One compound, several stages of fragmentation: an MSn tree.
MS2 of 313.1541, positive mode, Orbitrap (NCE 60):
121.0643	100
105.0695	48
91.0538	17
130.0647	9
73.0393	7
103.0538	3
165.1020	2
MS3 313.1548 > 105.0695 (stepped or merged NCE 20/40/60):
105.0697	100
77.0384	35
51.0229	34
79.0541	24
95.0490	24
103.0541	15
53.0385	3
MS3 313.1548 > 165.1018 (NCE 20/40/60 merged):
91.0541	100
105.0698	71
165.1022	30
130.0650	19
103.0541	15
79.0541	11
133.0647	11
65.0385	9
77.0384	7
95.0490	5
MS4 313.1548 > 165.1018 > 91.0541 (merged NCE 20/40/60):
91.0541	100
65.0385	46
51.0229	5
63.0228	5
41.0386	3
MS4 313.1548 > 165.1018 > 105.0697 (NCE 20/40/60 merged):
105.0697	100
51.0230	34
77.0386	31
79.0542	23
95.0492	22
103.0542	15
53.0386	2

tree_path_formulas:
C18H21N2O3+ -(C10H12N2O3)-> C8H9+
C18H21N2O3+ -(C9H8O2)-> C9H13N2O+ -(C2H6N2O)-> C7H7+
C18H21N2O3+ -(C9H8O2)-> C9H13N2O+ -(CH4N2O)-> C8H9+
Which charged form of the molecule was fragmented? [M+H]+
What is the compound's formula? C18H20N2O3
Identify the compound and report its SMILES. COc1ccc(CC(=O)NNC(=O)CCc2ccccc2)cc1
Which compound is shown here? N'-[(4-methoxyphenyl)acetyl]-3-phenylpropanohydrazide
